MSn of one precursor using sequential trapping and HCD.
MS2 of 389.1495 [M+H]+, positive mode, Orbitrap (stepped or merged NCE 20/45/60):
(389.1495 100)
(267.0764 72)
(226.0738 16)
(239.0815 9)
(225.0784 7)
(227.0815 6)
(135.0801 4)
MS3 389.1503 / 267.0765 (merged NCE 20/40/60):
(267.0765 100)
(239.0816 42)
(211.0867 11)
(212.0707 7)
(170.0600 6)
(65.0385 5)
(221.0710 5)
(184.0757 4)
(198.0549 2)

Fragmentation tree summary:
C23H21N2O4+, minus C8H10O gives C15H11N2O3+
Question: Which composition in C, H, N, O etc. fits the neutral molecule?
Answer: C23H20N2O4
Question: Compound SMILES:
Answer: CCc1ccc(OCC(=O)Nc2ccc(-c3nc4ccccc4o3)c(O)c2)cc1
